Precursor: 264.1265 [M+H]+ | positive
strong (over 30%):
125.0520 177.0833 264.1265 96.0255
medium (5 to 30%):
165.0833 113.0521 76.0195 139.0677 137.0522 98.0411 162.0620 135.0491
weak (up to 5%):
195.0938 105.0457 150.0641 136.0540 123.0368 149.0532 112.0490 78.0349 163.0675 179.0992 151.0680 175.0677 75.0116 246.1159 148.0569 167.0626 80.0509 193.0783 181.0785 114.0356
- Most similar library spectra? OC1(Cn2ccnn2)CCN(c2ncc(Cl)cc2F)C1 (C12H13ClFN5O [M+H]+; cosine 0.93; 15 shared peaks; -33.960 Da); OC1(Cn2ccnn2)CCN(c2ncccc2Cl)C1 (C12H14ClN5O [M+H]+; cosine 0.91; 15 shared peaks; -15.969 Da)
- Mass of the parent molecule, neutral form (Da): 263.1182
- Candidate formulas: C11H19ClFN3O (-3.2 ppm), C12H14FN5O (+3.7 ppm), C13H23Cl2N (-5.8 ppm), C15H13N5 (+8.1 ppm); 14 CHNOPSFCl formulas within 10 ppm
- Elemental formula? C12H14FN5O
- Fragment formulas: 177.0833 C10H10FN2+, 165.0833 C9H10FN2+, 139.0677 C7H8FN2+, 137.0522 C7H6FN2+, 125.0520 C6H6FN2+, 113.0521 C5H6FN2+, 98.0411 C5H5FN+, 96.0255 C5H3FN+
- If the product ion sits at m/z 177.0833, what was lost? C2H5N3O
- Structure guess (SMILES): OC1(Cn2ccnn2)CCN(c2ncccc2F)C1
- MS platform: Bruker timsTOF Pro 2
- CE: stepped 20/40/60 eV
- CCS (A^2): 150.7
